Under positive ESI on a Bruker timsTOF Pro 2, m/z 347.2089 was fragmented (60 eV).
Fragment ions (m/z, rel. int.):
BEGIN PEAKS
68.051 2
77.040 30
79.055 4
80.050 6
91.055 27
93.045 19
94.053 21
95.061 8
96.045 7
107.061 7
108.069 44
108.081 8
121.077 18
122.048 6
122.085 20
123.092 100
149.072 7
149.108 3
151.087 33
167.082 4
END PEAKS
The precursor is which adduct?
[M+H]+
Monoisotopic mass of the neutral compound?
346.2005
Chemical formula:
C18H26N4O3
Formula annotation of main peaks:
151.087 C8H11N2O+; 123.092 C7H11N2+; 108.069 C6H8N2+; 91.055 C7H7+; 77.040 C6H5+
Give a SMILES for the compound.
CCc1cc(C(=O)N2CCC(C3CCC(C(N)=O)O3)CC2)c(C)nn1
